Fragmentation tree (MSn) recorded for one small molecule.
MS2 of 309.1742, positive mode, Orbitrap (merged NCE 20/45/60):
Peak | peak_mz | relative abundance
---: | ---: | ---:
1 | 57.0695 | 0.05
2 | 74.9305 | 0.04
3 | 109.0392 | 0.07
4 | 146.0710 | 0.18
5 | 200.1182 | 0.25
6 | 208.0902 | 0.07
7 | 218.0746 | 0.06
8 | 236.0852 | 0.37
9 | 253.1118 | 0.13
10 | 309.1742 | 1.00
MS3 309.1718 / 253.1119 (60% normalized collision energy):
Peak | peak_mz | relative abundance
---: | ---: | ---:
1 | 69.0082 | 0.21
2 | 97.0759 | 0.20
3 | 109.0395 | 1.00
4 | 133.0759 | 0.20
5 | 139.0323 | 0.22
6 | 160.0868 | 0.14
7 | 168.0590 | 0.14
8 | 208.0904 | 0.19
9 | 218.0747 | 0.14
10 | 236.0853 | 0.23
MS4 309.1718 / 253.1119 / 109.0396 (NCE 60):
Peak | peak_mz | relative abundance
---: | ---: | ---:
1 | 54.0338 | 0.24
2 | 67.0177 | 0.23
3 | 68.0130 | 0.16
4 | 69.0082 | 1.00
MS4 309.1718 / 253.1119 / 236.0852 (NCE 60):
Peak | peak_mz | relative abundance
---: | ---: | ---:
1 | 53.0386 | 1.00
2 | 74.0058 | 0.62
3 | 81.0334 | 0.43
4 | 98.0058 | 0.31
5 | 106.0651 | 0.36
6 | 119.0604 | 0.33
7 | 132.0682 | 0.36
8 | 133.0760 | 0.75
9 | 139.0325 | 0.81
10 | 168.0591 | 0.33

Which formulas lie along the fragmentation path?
C15H25N4OS+, minus C4H8 gives C11H17N4OS+, minus C6H12N2S gives C5H5N2O+
C15H25N4OS+, minus C4H8 gives C11H17N4OS+, minus H3N gives C11H14N3OS+
How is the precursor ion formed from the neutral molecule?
[M+H]+
Formula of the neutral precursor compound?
C15H24N4OS
Canonical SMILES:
CSc1nc(C)cc(N2CCC(C(=O)NC(C)(C)C)C2)n1
